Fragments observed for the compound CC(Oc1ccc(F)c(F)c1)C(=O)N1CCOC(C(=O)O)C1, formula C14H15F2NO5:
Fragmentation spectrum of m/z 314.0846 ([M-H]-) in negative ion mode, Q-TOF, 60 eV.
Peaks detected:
s [30-100%]: [129.016]
m [5-30%]: [89.004, 109.010, 113.021]
w [0-5%]: [128.031]
